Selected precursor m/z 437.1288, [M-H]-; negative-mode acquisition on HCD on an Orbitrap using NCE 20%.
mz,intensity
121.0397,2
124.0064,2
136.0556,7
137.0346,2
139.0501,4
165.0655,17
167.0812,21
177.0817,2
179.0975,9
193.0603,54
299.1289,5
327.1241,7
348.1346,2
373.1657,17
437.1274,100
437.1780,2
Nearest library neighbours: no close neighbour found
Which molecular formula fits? C19H23FN4O5S
Formula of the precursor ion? C19H22FN4O5S-
What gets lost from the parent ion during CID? O2S (sulfur dioxide) to 373.1657
Key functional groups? ester, amide, aniline nitrogen, sulfonamide, benzene ring, piperazine, aryl fluoride
Which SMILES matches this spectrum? CCOC(=O)C1=CN(CC(=O)N2CCN(c3ccc(F)cc3)CC2)S(=O)(=O)N=C1C
